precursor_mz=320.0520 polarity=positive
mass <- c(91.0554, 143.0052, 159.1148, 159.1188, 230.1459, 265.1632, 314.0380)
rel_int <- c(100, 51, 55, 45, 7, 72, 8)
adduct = [M+H]+
formula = C13H15ClFNO3S
rdbe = 6
smiles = O=S1(=O)CCC(NC(=O)Cc2c(F)cccc2Cl)CC1
instrument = Bruker timsTOF Pro 2
collision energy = 20/40/60 eV combined
ccs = 245.3
